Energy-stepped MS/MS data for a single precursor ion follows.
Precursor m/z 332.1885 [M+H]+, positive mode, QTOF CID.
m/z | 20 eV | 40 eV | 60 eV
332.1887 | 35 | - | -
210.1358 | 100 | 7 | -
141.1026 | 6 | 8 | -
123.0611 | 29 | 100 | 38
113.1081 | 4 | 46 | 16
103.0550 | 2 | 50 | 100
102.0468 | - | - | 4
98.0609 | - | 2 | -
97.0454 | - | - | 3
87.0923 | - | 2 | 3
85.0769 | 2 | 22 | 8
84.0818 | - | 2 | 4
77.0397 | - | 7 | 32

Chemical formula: C17H22FN5O
What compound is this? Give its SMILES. CC(c1cccc(F)c1)N1CCN(C(=O)C(C)n2cncn2)CC1
